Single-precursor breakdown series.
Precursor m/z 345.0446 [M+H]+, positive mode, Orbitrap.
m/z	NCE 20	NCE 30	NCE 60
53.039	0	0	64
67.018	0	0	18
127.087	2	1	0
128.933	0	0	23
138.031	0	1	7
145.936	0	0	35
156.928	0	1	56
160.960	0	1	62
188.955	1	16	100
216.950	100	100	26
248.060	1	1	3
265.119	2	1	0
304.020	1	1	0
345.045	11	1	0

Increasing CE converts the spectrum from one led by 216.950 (C7H6BrO3+) to one led by 188.955 (C6H6BrO2+).
1. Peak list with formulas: 216.950 C7H6BrO3+, 188.955 C6H6BrO2+, 160.960 C5H6BrO+, 156.928 C5H2BrO+, 145.936 C4H3BrO+, 128.933 C4H2Br+, 67.018 C4H3O+, 53.039 C4H5+
2. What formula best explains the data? C13H17BrN2O4
3. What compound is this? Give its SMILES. COC(=O)c1cc(Br)oc1CN1CCN(C(C)=O)CC1
